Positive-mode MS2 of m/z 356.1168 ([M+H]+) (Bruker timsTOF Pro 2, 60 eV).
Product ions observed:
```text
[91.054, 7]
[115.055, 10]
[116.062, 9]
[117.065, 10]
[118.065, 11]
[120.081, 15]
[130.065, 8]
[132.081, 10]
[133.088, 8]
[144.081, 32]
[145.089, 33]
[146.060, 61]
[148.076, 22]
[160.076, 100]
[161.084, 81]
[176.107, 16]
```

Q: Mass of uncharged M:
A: 355.1088
Q: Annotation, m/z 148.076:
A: C9H10NO+
Q: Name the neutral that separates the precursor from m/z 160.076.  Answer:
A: C9H9ClN2O
Q: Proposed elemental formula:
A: C19H18ClN3O2
Q: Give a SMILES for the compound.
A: COc1ccc2c(c1NCc1nnc(-c3ccccc3Cl)o1)CCC2
